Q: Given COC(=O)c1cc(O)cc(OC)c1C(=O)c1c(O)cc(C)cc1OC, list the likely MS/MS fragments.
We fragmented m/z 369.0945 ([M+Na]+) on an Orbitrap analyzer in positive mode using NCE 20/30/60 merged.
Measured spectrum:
369.0942 100
229.0495 14
227.0704 6
187.0367 6
167.0337 4
